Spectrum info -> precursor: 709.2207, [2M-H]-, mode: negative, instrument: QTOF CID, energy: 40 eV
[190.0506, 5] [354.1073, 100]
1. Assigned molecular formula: C16H16F3N3O3
2. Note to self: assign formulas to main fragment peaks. 354.1073 C16H15F3N3O3-; 190.0506 C10H8NO3-
3. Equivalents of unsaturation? 9
4. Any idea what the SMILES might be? CCn1ncc(C(=O)Nc2ccc(CCC(=O)O)cc2)c1C(F)(F)F
